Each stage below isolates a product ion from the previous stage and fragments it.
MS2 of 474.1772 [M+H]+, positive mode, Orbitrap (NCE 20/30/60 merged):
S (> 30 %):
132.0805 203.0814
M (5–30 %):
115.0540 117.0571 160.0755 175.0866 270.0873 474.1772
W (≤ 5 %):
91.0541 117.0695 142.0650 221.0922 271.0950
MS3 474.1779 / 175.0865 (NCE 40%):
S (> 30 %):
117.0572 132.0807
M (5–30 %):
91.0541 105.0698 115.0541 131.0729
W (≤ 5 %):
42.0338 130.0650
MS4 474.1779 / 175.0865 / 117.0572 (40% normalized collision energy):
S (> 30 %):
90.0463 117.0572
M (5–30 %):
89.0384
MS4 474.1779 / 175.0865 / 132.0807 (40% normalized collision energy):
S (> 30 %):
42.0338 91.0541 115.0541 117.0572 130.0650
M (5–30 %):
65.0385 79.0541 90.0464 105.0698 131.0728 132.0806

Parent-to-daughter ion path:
C25H24N5O5+, minus C15H13N3O4 gives C10H11N2O+, minus C2H4NO gives C8H7N+
C25H24N5O5+, minus C15H13N3O4 gives C10H11N2O+, minus CHNO gives C9H10N+
formula	C25H23N5O5
smiles	c1cc(CNC(=O)c2cc(-c3cc(C)oc3C)nc3onc(C)c23)cc(C2(C)NC(=O)NC2=O)c1
